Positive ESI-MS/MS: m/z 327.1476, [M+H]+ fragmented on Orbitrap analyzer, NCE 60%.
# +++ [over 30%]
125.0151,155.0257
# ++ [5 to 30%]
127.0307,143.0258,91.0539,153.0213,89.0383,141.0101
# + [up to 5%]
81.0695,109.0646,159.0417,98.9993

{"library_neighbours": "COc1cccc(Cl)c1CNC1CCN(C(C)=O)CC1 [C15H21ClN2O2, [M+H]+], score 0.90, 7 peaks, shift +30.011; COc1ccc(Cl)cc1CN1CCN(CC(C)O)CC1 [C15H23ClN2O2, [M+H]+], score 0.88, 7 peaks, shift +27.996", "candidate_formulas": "C16H23ClN2O3 (+1.8 ppm), C14H25ClF2N2S (+2.5 ppm), C12H16F2N8O (-3.6 ppm), C14H19F5N2O (-4.4 ppm), C11H24Cl2N6O (+4.5 ppm); 20 CHNOPSFCl formulas within 5 ppm", "formula": "C16H23ClN2O3", "fragments": "155.0257 C8H8ClO+, 143.0258 C7H8ClO+, 141.0101 C7H6ClO+, 127.0307 C7H8Cl+, 125.0151 C7H6Cl+, 91.0539 C7H7+, 89.0383 C7H5+, 81.0695 C6H9+", "diagnostic_ions": "125.0151 = chlorobenzyl; 91.0539 = benzyl/tropylium", "smiles": "C1CCC(NC(=O)N(C)Cc2cc(Cl)ccc2OC)CCO1"}
